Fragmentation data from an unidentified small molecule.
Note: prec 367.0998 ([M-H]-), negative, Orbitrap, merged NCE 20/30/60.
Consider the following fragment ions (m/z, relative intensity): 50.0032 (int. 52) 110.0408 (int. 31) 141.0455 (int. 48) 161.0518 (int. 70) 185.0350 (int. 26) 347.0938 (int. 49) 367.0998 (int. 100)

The [M-H]- assignment implies a neutral mass of 367.0998 + 1.0073 = 368.1071 Da.
Of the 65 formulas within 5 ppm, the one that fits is C19H14F2N4O2 (-3.8 ppm, RDBE 14).
Here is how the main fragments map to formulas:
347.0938 C19H12FN4O2-, loss of hydrogen fluoride (FH)
185.0350 C10H5N2O2-, loss of C9H8F2N2
161.0518 C9H6FN2-, loss of C10H7FN2O2
141.0455 C9H5N2-, loss of C10H8F2N2O2
110.0408 C6H5FN-, loss of C13H8FN3O2
50.0032 C3N-, loss of C16H13F2N3O2
The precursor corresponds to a C19H14F2N4O2 species with structure C=CC(=O)Nc1cc(NC(=O)c2cnn(-c3ccccc3F)c2)ccc1F.
